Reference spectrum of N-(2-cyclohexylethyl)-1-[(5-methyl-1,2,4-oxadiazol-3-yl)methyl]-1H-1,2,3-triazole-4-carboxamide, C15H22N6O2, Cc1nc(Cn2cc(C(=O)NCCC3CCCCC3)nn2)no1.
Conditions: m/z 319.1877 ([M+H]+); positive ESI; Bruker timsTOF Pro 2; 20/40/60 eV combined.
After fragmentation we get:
96.0556: 23
97.0405: 32
111.1177: 10
122.0357: 9
128.1440: 55
164.0461: 72
166.0622: 12
207.1500: 13
221.1769: 21
249.1717: 100
263.1872: 10
291.1822: 10
Ion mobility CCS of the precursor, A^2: 186.0
